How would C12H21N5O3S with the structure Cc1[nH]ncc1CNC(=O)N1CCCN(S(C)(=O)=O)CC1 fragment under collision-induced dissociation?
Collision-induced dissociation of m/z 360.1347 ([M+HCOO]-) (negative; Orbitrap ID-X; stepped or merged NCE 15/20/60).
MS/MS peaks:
41.9981:72 44.9977:999 78.9854:75 120.0119:20 177.0696:131 220.0755:209 314.1288:342
